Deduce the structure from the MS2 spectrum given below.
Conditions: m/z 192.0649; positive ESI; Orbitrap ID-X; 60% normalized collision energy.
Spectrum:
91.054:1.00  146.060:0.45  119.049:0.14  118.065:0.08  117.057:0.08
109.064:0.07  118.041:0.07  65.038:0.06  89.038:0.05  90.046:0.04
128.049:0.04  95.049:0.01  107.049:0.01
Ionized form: [M+H]+
Formula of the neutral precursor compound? C10H9NO3
What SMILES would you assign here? O=C(O)CN1Cc2ccccc2C1=O
